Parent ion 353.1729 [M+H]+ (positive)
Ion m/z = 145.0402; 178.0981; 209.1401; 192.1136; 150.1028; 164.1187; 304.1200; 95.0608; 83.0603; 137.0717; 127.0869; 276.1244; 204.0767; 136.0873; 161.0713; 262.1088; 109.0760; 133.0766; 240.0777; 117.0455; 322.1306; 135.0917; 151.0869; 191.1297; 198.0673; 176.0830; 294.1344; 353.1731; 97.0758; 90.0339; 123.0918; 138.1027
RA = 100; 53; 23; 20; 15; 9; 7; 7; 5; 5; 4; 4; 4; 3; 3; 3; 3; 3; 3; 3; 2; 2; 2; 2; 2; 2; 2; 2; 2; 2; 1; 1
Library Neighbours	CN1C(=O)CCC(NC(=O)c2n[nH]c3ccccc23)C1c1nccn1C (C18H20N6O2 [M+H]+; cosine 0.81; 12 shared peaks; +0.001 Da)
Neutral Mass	352.1648
Formula	C18H20N6O2
Fragments	209.1401 C10H17N4O+, 192.1136 C10H14N3O+, 178.0981 C9H12N3O+, 150.1028 C8H12N3+, 145.0402 C8H5N2O+
Name	N-[(2R,3R)-1-methyl-2-(1-methyl-1H-imidazol-5-yl)-6-oxopiperidin-3-yl]-1H-indazole-3-carboxamide
Smiles	N(C(=O)c1n[nH]c2ccccc12)C1CCC(=O)N(C)C1c1cncn1C
Instrument	Bruker timsTOF Pro 2
Collision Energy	40 eV
Ccs	187.9
